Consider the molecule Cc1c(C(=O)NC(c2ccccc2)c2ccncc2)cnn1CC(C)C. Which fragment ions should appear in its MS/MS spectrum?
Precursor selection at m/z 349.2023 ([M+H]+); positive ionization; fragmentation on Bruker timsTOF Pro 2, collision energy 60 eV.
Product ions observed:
mz                 Relative intensity Ion
80.050             40                 C5H6N+
82.029             26
109.040            1000               C5H5N2O+
165.103            35                 C9H13N2O+
167.074            63                 C12H9N+
168.081            49                 C12H10N+
169.089            68                 C12H11N+
183.091            20                 C12H11N2+
CCS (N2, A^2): 200.1
